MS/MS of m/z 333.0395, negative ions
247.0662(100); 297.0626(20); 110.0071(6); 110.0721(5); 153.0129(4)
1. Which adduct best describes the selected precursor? [M+Cl]-
2. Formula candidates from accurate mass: C10H15FO9 (+0.3 ppm), C12H12F2N4OS (+0.4 ppm), C13H18Cl2F2O (-0.6 ppm), C11H17ClF2N2OS (-5.8 ppm), C12H9F3N4O2 (+7.8 ppm); 51 CHNOPSFCl formulas within 10 ppm
3. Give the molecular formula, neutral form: C12H12F2N4OS
4. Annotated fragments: 297.0626 C12H11F2N4OS-, 247.0662 C11H11N4OS-, 153.0129 C6H5N2OS-, 110.0721 C5H8N3-, 110.0071 C5H4NS-
5. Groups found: amide, thioether, pyridine, imidazole
6. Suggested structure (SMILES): O=C(NCCc1ncc[nH]1)c1cccnc1SC(F)F
7. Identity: 2-[(difluoromethyl)sulfanyl]-N-[2-(1H-imidazol-2-yl)ethyl]pyridine-3-carboxamide
8. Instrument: Bruker timsTOF Pro 2
9. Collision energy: stepped 20/40/60 eV
10. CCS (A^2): 232.0
